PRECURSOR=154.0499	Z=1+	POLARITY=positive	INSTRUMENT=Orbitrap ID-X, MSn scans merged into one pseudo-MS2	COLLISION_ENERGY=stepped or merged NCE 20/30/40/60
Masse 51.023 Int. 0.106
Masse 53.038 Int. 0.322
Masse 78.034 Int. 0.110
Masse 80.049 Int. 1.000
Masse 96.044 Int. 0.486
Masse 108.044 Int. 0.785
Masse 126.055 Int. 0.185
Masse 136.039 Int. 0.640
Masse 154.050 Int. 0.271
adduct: [M+H]+
formula: C7H7NO3
smiles: n1(CC(=O)O)ccccc1=O
